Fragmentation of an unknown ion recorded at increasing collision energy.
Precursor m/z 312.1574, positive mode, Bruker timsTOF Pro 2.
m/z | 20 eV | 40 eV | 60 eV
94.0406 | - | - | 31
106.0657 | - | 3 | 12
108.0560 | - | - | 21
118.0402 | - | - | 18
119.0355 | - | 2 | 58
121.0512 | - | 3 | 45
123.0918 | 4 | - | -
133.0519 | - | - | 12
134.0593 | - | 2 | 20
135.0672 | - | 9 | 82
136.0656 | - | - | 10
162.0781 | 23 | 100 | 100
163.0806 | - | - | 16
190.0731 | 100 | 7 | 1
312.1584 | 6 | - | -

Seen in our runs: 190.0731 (C8H8N5O+) tops the low-energy scan, 162.0781 (C7H8N5+) tops the high-energy scan.
{"adduct": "[M+H]+", "fragments": "190.0731 C8H8N5O+, 162.0781 C7H8N5+, 134.0593 C8H8NO+, 133.0519 C6H5N4+, 121.0512 C5H5N4+, 119.0355 C5H3N4+, 106.0657 C7H8N+", "formula": "C15H17N7O", "smiles": "CC(NC(=O)CN(C)c1ncnc2nc[nH]c12)c1ccccn1"}
